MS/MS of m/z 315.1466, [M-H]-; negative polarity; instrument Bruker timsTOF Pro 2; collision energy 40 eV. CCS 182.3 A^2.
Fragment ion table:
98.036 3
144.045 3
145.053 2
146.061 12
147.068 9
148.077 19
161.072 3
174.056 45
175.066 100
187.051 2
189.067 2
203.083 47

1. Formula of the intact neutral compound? C16H20N4O3
2. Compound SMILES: CC(C)c1noc(CNC(C)c2ccc3c(c2)NC(=O)CO3)n1
